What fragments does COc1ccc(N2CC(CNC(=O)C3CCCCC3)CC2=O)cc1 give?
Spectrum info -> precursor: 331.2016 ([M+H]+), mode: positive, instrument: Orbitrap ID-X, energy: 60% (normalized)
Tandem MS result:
strong (over 30%) | 55.0539 [C4H7+]; 83.0850 [C6H11+]; 98.0596 [C5H8NO+]; 123.0674 [C7H9NO+]
medium (5 to 30%) | 124.0752 [C7H10NO+]; 136.0752 [C8H10NO+]; 204.1019 [C12H14NO2+]; 221.1286 [C12H17N2O2+]
